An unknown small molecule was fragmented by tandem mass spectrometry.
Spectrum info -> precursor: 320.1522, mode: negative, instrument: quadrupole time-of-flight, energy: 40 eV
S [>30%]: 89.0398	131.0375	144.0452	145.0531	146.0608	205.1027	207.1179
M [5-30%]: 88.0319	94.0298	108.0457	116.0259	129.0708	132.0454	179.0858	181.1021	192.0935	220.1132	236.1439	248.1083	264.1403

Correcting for [M-H]-, the parent compound comes out at 320.1522 + 1.0073 = 321.1595 Da.
Neutral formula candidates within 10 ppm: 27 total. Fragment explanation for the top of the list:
C10H21ClFN9 +0.7 ppm, 94%
C18H19N5O +1.6 ppm, 100%
C15H20FN5O2 -2.0 ppm, 100%
Parsimony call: C18H19N5O (+1.6 ppm, RDBE 12) beats C15H20FN5O2, which covers the fragments equally but needs more heteroatom kinds.
Annotated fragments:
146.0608 C9H8NO-, loss of C9H10N4
145.0531 C7H5N4-, loss of C11H13NO
144.0452 C9H6NO-, loss of C9H12N4
89.0398 C7H5-, loss of C11H13N5O
88.0319 C7H4-, loss of C11H14N5O
Identified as N-[(2,4-dimethylphenyl)methyl]-N-methyl-4-(1H-1,2,3,4-tetrazol-5-yl)benzamide (C18H19N5O); SMILES: Cc1ccc(CN(C)C(=O)c2ccc(-c3nnn[nH]3)cc2)c(C)c1
Heads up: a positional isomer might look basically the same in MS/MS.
